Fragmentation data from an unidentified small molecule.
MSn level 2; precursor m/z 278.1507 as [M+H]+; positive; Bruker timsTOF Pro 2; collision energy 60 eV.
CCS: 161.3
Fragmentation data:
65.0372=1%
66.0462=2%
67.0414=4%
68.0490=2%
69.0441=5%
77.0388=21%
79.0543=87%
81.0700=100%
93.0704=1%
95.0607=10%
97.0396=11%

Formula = C14H19N3O3
Smiles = c1(C)noc(COC2CN(C(=O)C3CC=CCC3)C2)n1
Name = 5-({[1-(cyclohex-3-ene-1-carbonyl)azetidin-3-yl]oxy}methyl)-3-methyl-1,2,4-oxadiazole
